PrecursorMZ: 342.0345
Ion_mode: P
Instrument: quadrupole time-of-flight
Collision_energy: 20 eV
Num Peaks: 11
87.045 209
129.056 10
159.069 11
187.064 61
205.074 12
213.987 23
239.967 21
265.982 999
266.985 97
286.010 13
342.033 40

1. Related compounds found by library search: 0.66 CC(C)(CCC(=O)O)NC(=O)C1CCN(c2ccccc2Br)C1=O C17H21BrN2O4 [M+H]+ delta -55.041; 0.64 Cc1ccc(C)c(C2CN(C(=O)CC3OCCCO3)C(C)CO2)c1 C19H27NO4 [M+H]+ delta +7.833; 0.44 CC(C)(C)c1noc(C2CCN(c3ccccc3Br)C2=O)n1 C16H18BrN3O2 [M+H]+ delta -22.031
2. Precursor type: [M+H]+
3. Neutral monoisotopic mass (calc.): 341.0263
4. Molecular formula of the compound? C14H16BrNO4
5. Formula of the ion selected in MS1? C14H17BrNO4+
6. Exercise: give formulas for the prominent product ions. 265.982 C11H9BrNO2+, 187.064 C11H9NO2+, 87.045 C4H7O2+
7. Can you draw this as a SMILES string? O=C(CC1OCCCO1)N1CCOc2ccc(Br)cc21
